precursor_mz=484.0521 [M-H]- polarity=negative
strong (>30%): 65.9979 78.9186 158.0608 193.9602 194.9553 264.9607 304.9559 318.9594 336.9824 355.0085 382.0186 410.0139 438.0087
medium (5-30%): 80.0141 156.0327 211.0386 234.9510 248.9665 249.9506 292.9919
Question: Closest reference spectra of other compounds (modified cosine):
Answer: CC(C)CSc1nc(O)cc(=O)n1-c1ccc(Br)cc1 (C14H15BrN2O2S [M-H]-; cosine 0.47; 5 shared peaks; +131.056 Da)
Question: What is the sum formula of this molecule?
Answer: C22H20BrN3O5
Question: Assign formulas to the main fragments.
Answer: 438.0087 C20H13BrN3O4-; 336.9824 C13H10BrN2O4-; 78.9186 Br-
Question: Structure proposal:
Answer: CCOC(=O)c1nn(-c2cccc(Br)c2)c(=O)cc1OCC(=O)NCc1ccccc1
Question: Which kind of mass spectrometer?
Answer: Orbitrap ID-X, MSn scans merged into one pseudo-MS2
Question: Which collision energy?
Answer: NCE 15/20/40/60 merged
